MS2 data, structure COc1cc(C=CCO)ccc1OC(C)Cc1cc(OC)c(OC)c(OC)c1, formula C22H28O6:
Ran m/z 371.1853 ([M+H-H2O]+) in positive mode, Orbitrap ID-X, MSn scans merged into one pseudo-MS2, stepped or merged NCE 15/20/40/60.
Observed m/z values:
```
91.0543=24
103.0543=14
105.0700=6
107.0492=14
119.0493=11
121.0650=7
131.0492=11
135.0806=5
147.0443=10
147.0806=6
151.0756=11
153.0548=8
163.0756=14
166.0628=6
168.0785=11
178.0992=16
179.0706=14
181.0863=30
194.0942=26
209.1176=100
```
